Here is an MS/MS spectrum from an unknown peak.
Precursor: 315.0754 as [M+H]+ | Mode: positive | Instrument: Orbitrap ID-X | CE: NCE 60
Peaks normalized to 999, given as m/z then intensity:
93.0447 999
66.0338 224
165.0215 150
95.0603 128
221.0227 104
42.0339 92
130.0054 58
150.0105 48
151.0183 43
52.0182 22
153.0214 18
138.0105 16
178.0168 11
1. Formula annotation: C14H11ClN6O
2. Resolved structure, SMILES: Cc1nccc(C(=O)Nc2ccn(-c3ncccc3Cl)n2)n1
